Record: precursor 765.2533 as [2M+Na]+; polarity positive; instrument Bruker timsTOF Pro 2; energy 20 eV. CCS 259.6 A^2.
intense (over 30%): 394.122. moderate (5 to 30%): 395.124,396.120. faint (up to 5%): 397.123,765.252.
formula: C16H22FN3O4S
precursor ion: C32H44F2N6NaO8S2+
